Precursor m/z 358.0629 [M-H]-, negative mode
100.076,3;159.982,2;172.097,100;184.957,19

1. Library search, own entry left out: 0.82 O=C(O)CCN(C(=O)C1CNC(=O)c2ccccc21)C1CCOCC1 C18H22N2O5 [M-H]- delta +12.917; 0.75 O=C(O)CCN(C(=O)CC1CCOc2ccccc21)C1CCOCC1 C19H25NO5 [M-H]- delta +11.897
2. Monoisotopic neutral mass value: 359.0691
3. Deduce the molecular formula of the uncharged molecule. C16H19Cl2NO4
4. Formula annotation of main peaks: 184.957 C8H3Cl2O-, 172.097 C8H14NO3-
5. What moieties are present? carboxylic acid; amide; benzene ring; aryl chloride
6. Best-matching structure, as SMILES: C(=O)(O)CCN(C(=O)Cc1ccc(Cl)c(Cl)c1)C1CCOCC1
7. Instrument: Bruker timsTOF Pro 2
8. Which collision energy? 20/40/60 eV combined
9. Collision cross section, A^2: 195.1
